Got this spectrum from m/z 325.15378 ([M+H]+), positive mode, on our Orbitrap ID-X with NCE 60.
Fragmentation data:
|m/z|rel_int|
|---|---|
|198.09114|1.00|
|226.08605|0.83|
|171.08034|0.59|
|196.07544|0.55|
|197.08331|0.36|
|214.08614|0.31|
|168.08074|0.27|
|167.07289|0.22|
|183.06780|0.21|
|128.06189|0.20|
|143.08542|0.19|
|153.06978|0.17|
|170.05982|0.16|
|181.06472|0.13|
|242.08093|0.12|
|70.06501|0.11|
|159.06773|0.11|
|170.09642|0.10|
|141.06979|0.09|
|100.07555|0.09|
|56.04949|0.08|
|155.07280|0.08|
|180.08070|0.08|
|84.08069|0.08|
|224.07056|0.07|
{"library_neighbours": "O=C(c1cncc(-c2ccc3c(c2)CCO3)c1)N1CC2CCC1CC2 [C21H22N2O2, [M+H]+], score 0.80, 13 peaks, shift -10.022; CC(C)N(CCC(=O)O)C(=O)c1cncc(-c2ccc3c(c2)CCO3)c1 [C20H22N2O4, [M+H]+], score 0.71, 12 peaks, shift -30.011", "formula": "C19H20N2O3", "precursor_ion": "C19H21N2O3+", "fragments": "226.08605 C14H12NO2+; 198.09114 C13H12NO+; 196.07544 C13H10NO+", "diagnostic_ions": "70.06501 = pyrrolinium (proline/pyrrolidine immonium)", "rdbe": "11", "groups": "amide, alcohol, benzene ring, pyridine, pyrrolidine", "smiles": "O=C(c1cncc(-c2ccc3c(c2)CCO3)c1)N1CCCC1CO"}
